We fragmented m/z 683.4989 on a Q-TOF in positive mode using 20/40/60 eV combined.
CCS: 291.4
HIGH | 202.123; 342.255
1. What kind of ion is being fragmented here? [2M+H]+
2. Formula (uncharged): C21H31N3O
3. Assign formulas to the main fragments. 342.255 C21H32N3O+, 202.123 C13H16NO+
4. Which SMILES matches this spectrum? O=C(c1ccc(N2CCCCCC2)cc1)N(C1CCNCC1)C1CC1
